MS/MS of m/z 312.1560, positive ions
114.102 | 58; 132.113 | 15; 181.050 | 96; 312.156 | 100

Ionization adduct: [M+H]+
What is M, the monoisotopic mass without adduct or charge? 311.1481
Which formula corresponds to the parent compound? C14H21N3O5
Fragment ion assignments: 181.050 C9H9O4+; 132.113 C5H14N3O+; 114.102 C5H12N3+
What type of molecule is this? Benzoic acids and derivatives
Name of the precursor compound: Leonurine
Candidate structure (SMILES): COc1cc(C(=O)OCCCCN=C(N)N)cc(OC)c1O
Identify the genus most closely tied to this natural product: Leonurus
Instrument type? Orbitrap ID-X
Which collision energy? 20% (normalized)
